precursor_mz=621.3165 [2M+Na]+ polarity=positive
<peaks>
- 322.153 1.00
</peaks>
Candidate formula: C17H21N3O2. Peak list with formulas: 322.153 C17H21N3NaO2+. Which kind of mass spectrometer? Bruker timsTOF Pro 2. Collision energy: 40 eV. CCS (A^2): 266.8.
